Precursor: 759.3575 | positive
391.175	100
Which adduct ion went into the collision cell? [2M+Na]+
Predicted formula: C20H24N4O3
MS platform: Bruker timsTOF Pro 2
Collision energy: stepped 20/40/60 eV
Collision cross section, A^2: 288.5
